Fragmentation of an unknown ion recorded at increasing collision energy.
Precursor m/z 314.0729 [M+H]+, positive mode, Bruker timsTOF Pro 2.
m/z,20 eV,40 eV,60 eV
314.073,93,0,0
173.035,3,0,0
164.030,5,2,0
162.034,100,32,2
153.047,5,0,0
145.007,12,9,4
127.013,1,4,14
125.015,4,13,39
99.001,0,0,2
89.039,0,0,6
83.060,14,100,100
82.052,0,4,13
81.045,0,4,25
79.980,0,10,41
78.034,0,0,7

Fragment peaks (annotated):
145.007 C4H5N2O2S+; 125.015 C7H6Cl+; 83.060 C4H7N2+; 82.052 C4H6N2+; 81.045 C4H5N2+; 79.980 H2NO2S+
Elemental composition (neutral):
C13H16ClN3O2S
Deduced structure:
CCC(NS(=O)(=O)c1cnn(C)c1)c1cccc(Cl)c1
